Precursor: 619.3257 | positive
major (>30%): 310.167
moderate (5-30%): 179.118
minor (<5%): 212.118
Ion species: [2M+H]+
State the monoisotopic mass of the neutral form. 309.1590
Give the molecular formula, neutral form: C17H19N5O
rdbe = 11
Any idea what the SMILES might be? CCc1nnc(C23CCCC2CN(c2cnccc2C#N)C3)o1
MS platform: Bruker timsTOF Pro 2
Energy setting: stepped 20/40/60 eV
CCS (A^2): 243.4
